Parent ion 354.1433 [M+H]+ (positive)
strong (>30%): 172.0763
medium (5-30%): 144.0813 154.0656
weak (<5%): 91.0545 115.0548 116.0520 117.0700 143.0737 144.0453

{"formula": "C17H18F3N3O2", "precursor_ion": "C17H19F3N3O2+", "groups": "amide; lactam; benzene ring; indole; trifluoromethyl", "smiles": "CCn1c(C(=O)NC2CCN(CC(F)(F)F)C2=O)cc2ccccc21", "instrument": "Bruker timsTOF Pro 2", "collision_energy": "40 eV", "ccs": "180.9"}
